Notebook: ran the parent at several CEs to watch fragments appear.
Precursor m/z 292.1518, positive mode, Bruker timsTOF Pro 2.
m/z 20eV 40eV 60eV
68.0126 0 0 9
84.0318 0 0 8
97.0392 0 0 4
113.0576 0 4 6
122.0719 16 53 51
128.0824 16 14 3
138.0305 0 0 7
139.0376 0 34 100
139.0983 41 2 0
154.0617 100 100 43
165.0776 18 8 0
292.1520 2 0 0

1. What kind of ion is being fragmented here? [M+H]+
2. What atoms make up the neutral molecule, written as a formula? C12H17N7O2
3. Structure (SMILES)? COc1cc(NC(=O)NC2CCCn3ncnc32)n(C)n1
4. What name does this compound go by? 3-(3-methoxy-1-methyl-1H-pyrazol-5-yl)-1-{5H,6H,7H,8H-[1,2,4]triazolo[1,5-a]pyridin-8-yl}urea
